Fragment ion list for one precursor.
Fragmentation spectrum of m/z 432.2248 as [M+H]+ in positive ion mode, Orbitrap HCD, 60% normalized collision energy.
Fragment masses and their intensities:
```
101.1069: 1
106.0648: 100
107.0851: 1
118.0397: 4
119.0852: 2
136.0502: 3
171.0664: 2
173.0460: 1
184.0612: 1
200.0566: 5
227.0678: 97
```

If [M+H]+ is correct, the neutral compound is 432.2248 - 1.0073 = 431.2175 Da.
Formula: C22H25N9O, -1.6 ppm, RDBE 15 (one of 54 candidates at 5 ppm).
Candidate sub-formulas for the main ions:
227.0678 C10H7N6O+, loss of C12H19N3
118.0397 C6H4N3+, loss of C16H22N6O
106.0648 C7H8N+, loss of C15H18N8O
These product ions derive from [nH]1ncc(Nc2ncnc3[nH]ccc23)c1C(=O)Nc1ccc(CN2CCN(C)CC2)cc1, molecular formula C22H25N9O.
